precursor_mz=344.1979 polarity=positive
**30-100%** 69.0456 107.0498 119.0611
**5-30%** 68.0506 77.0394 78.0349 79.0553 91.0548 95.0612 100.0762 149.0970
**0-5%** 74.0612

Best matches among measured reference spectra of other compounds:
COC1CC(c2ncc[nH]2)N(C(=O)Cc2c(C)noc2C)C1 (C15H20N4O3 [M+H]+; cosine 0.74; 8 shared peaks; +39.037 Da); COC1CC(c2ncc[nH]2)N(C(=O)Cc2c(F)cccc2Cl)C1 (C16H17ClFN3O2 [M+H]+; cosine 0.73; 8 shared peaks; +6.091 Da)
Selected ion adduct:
[M+H]+
Neutral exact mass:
343.1896
Which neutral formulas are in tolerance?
C17H30NO4P (-1.8 ppm), C19H25N3O3 (+3.0 ppm), C14H26ClN7O (+5.5 ppm), C14H23F2N7O (-7.6 ppm); 39 CHNOPSFCl formulas within 10 ppm
Molecular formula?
C19H25N3O3
Structure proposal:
CCCOc1cccc(CC(=O)N2CC(OC)CC2c2ncc[nH]2)c1
Instrument:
Bruker timsTOF Pro 2
CE:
60 eV
CCS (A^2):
186.0
